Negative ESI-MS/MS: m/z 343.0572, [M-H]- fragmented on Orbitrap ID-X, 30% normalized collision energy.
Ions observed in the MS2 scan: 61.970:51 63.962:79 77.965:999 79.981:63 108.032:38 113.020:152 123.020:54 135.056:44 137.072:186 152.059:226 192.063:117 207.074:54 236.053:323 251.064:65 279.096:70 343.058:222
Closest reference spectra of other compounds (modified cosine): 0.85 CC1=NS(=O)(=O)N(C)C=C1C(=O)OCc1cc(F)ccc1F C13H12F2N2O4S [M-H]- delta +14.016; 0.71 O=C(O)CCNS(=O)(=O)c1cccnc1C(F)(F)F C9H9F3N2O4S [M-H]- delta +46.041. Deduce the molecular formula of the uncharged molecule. C14H14F2N2O4S. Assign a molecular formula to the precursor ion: C14H13F2N2O4S-. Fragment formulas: 279.096 C14H13F2N2O2-; 236.053 C12H8F2NO2-; 192.063 C11H8F2N-; 152.059 C7H8N2O2-; 137.072 C7H9N2O-; 113.020 C6H3F2-; 77.965 NO2S-; 63.962 O2S-. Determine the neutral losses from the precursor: O2S (sulfur dioxide) to 279.096. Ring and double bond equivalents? 8. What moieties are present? ester, sulfonamide, benzene ring, aryl fluoride. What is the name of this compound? 3,5-DIFLUOROBENZYL 2-ETHYL-5-METHYL-2H-1,2,6-THIADIAZINE-4-CARBOXYLATE 1,1-DIOXIDE. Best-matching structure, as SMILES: c1(COC(=O)C2=CN(CC)S(=O)(=O)N=C2C)cc(F)cc(F)c1.
